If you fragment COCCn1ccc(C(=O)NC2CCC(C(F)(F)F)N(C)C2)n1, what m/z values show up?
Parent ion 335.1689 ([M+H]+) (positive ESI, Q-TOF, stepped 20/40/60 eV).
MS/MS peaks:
INTENSE, over 30%	166.084 [C7H11F3N+] 335.170 [C14H22F3N4O2+]
MODERATE, 5 to 30%	138.053 [C5H7F3N+] 153.066 [C7H9N2O2+]
FAINT, up to 5%	95.024 [C4H3N2O+] 112.037 [C3H5F3N+]
